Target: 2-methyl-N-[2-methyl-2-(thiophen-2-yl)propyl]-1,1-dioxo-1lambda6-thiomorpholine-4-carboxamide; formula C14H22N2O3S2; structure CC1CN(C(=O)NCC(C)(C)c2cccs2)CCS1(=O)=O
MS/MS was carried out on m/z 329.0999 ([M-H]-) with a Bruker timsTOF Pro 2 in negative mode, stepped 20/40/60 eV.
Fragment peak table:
[148.044 [100] 223.091 [17] 63.963 [12] 237.107 [11] 329.100 [5] 180.049 [4] 64.971 [3]]
